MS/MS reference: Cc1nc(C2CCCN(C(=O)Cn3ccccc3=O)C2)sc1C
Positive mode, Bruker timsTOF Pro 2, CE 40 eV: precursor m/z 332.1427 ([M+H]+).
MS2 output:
199.1069	3
197.1111	42 <C10H17N2S+>
168.0846	35 <C9H14NS+>
154.0685	2 <C8H12NS+>
140.0531	15 <C7H10NS+>
136.0396	100 <C7H6NO2+>
128.0532	8 <C6H10NS+>
108.0446	94 <C6H6NO+>
80.0496	36 <C5H6N+>
78.0340	5 <C5H4N+>
